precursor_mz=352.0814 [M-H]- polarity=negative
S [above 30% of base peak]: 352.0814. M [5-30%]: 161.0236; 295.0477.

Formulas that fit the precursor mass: C14H15F4NO5 (+0.1 ppm), C13H16N5O5P (-0.6 ppm), C15H19F4NS2 (-2.3 ppm), C19H15NO6 (-3.6 ppm), C10H22F2NO6PS (+3.8 ppm); 49 CHNOPSFCl formulas within 5 ppm. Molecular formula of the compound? C19H15NO6. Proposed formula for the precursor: C19H14NO6-. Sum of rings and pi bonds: 13. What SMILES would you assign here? CC(=O)CC(c1ccc([N+](=O)[O-])cc1)c1c(O)c2ccccc2oc1=O. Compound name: Acenocoumarol. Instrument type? Orbitrap ID-X. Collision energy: NCE 20.
